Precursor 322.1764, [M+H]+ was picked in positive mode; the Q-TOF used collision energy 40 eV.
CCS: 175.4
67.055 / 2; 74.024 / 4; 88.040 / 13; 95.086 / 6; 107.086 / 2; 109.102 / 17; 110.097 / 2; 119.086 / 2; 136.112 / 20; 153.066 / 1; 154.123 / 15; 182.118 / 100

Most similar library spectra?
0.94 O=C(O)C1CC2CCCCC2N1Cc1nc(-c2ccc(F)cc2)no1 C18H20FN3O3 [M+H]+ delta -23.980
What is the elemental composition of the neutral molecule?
C16H23N3O4
Exercise: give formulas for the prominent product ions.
182.118 C10H16NO2+; 136.112 C9H14N+; 109.102 C8H13+
How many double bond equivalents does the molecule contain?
7
What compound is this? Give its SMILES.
Cc1cc(NC(=O)CCN2C(C(=O)O)CC3CCCCC32)no1
